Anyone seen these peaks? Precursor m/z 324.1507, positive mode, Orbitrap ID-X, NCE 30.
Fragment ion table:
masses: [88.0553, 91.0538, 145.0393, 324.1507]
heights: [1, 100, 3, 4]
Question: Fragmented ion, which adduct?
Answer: [M+H]+
Question: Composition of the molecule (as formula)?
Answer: C19H18FN3O
Question: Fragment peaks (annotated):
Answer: 91.0538 C7H7+
Question: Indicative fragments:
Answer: 91.0538 = benzyl/tropylium
Question: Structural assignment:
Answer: FC1(c2nc(-c3ccccc3)no2)CCN(Cc2ccccc2)C1
